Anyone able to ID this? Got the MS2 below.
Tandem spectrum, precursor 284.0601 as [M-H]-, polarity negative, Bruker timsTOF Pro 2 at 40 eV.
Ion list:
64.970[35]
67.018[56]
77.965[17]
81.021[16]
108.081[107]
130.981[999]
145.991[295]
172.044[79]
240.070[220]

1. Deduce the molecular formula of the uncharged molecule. C12H15NO5S
2. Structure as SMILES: O=C(O)C12CCCC1CN(S(=O)(=O)c1ccoc1)C2
